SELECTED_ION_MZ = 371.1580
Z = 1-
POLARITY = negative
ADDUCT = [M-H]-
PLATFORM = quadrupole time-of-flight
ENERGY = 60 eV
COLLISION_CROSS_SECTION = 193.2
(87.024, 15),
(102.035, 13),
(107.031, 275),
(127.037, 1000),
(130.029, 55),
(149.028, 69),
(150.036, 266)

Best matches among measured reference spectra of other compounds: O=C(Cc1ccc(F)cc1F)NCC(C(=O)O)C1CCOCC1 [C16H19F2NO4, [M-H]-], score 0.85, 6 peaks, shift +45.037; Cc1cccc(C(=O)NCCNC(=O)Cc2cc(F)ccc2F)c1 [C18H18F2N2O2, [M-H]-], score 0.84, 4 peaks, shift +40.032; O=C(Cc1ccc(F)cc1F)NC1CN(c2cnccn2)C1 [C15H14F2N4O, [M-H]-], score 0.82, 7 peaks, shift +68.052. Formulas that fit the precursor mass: C21H22F2N2O2 (+0.9 ppm), C23H26ClFO (-0.9 ppm), C13H30Cl2N6S (+6.2 ppm), C12H24N10S2 (+7.0 ppm), C16H20F4N6 (-8.8 ppm); 82 CHNOPSFCl formulas within 10 ppm. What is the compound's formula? C21H22F2N2O2. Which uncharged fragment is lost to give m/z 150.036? C13H16FNO. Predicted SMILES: O=C(Cc1cccc(F)c1F)NC1CCN(C(=O)CCc2ccccc2)C1.
